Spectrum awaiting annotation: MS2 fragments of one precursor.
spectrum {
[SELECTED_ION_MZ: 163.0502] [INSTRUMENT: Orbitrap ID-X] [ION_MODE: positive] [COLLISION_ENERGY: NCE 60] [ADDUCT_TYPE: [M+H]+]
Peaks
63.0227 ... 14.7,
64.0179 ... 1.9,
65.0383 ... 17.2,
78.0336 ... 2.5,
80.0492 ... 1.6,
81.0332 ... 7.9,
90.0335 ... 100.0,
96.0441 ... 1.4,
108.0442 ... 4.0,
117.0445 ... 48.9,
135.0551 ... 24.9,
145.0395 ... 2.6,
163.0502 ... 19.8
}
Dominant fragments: 135.0551 C7H7N2O+; 117.0445 C7H5N2+
Propose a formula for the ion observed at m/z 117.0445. C7H5N2+
Which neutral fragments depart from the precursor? CO (carbon monoxide) to 135.0551, CH2O2 (formic acid (or H2O + CO)) to 117.0445
Elemental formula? C8H6N2O2
Equivalents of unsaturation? 7
Annotated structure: O=C(O)c1cn2ccccc2n1
